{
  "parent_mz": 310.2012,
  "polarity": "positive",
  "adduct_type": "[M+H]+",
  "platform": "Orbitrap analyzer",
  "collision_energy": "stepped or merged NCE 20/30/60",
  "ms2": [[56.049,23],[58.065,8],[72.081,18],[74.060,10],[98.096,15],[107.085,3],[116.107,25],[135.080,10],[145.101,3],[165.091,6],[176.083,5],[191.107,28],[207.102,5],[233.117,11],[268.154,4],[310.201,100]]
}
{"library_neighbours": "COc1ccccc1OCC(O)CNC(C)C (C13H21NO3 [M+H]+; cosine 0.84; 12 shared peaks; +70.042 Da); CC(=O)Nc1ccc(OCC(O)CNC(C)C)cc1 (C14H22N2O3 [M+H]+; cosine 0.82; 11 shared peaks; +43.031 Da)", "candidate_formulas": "C17H27NO4 (-0.3 ppm), C18H28FNS (+4.1 ppm), C10H24FN7O3 (+4.7 ppm); 9 CHNOPSFCl formulas within 5 ppm", "formula": "C17H27NO4", "fragments": "191.107 C12H15O2+; 116.107 C6H14NO+; 56.049 C3H6N+", "groups": "ester; alcohol; secondary amine; benzene ring", "smiles": "c1(OCC(O)CNC(C)C)cc(C)c(OC(C)=O)c(C)c1C", "name": "Metipranolol"}
